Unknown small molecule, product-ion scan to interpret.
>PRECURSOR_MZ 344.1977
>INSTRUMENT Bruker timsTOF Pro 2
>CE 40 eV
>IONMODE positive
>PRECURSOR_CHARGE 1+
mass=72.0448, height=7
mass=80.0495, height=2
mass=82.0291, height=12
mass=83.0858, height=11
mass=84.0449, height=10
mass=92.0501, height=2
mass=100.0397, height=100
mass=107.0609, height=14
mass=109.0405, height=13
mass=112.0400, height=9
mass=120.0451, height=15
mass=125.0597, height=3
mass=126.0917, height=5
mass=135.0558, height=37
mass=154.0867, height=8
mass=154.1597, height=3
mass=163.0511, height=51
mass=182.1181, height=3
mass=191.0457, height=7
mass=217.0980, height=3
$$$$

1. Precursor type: [M+H]+
2. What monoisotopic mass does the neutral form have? 343.1896
3. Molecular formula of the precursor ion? C19H26N3O3+
4. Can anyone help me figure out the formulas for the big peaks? 163.0511 C8H7N2O2+; 135.0558 C7H7N2O+; 107.0609 C6H7N2+
5. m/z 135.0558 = C7H7N2O+
6. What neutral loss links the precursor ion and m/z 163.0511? C11H19NO
7. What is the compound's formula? C19H25N3O3
8. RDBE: 9
9. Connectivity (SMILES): O=C(CCc1nc(-c2ccoc2)no1)N(CC1CC1)C1CCCCC1
10. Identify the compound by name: N-cyclohexyl-N-(cyclopropylmethyl)-3-[3-(furan-3-yl)-1,2,4-oxadiazol-5-yl]propanamide
